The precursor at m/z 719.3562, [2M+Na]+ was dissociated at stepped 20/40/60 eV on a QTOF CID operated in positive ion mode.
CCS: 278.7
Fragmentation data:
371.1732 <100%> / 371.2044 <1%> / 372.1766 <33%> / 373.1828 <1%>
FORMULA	C22H24N2O2
FRAGMENTS	371.1732 C22H24N2NaO2+
